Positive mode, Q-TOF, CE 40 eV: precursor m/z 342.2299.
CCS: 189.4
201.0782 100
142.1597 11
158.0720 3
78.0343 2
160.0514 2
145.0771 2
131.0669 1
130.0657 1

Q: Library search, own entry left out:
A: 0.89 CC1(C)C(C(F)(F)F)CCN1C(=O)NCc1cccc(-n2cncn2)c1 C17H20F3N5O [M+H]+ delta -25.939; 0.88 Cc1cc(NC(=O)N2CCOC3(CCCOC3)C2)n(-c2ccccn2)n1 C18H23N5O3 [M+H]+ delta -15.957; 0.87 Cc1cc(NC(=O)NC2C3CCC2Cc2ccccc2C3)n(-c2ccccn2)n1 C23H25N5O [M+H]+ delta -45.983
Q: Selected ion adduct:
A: [M+H]+
Q: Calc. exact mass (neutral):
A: 341.2216
Q: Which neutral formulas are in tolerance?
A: C16H28FN5O2 (-0.2 ppm), C19H27N5O (+3.1 ppm), C15H33ClFN3O2 (-5.6 ppm); 16 CHNOPSFCl formulas within 10 ppm
Q: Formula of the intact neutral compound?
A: C19H27N5O
Q: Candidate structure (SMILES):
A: Cc1cc(NC(=O)N(C)CCC2CCCCC2)n(-c2ccccn2)n1
